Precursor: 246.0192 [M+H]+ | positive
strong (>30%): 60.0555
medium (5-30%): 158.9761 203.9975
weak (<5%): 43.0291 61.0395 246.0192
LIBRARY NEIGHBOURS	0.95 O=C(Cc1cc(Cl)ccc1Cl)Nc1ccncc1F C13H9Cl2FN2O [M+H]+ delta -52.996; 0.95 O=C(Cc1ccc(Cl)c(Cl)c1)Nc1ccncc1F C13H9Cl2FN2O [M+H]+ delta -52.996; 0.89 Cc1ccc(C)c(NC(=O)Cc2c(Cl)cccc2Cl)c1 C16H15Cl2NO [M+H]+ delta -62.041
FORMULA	C9H9Cl2N3O
CLASS	Halobenzenes
GROUPS	guanidine, benzene ring, aryl chloride
SMILES	NC(N)=NC(=O)Cc1c(Cl)cccc1Cl
NAME	guanfacine
INSTRUMENT	Orbitrap ID-X
COLLISION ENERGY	30% (normalized)
